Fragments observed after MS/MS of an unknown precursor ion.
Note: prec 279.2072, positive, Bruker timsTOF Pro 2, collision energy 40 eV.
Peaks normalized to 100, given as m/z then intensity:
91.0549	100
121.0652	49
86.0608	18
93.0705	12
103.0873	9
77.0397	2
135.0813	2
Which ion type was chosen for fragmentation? [M+H]+
What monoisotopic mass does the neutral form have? 278.1994
Elemental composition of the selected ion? C16H27N2O2+
Main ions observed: 121.0652 C8H9O+; 103.0873 C4H11N2O+; 93.0705 C7H9+; 91.0549 C7H7+; 86.0608 C4H8NO+
Fragment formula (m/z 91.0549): C7H7+
For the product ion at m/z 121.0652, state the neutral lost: C8H18N2O
What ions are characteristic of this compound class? 91.0549 = benzyl/tropylium, 77.0397 = phenyl
What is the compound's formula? C16H26N2O2
DBE: 5
Functional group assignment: methoxy; urea; benzene ring
Canonical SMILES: CCN(C)C(=O)NC(Cc1ccccc1OC)C(C)C
